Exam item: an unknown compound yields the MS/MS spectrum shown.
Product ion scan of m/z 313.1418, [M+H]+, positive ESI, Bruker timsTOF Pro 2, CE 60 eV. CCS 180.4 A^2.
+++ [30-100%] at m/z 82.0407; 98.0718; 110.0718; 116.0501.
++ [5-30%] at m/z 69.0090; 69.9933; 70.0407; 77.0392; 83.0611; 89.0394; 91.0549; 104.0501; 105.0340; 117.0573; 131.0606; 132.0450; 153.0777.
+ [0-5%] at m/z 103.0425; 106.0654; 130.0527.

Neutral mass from [M+H]+: 313.1418 - 1.0073 = 312.1345 Da.
Mass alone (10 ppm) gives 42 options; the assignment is C15H16N6O2, error +3.4 ppm, RDBE 11.
Working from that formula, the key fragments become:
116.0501 C8H6N+, loss of C7H11N5O2
110.0718 C5H8N3+, loss of C10H9N3O2
98.0718 C4H8N3+, loss of C11H9N3O2
82.0407 C3H4N3+, loss of C12H13N3O2
70.0407 C2H4N3+, loss of C13H13N3O2
Which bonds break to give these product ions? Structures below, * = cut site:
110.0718 *Cc1nncn1CC
98.0718 *c1nncn1CC
70.0407 *c1nncn1*
Correct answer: CCn1cnnc1CNC(=O)Nc1cc(-c2ccccc2)on1 with formula C15H16N6O2
Alternative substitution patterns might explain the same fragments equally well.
